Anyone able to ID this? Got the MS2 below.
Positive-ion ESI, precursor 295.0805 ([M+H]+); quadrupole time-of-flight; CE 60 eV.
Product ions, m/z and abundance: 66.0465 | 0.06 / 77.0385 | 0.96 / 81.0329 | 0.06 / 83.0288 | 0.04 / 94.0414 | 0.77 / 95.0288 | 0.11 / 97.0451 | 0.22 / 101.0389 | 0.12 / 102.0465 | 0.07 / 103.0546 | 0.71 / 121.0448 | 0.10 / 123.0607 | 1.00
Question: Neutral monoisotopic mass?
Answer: 294.0726
Question: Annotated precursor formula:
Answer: C15H16FO3S+
Question: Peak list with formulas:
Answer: 123.0607 C8H8F+, 94.0414 C6H6O+, 77.0385 C6H5+
Question: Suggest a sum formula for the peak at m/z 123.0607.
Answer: C8H8F+
Question: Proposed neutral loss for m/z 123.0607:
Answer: C7H8O3S
Question: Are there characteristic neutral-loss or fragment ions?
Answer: 77.0385 = phenyl
Question: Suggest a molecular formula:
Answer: C15H15FO3S
Question: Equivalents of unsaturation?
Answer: 8
Question: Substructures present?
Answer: benzene ring; aryl fluoride
Question: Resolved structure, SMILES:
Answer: Cc1ccc(F)cc1COc1ccc(S(C)(=O)=O)cc1
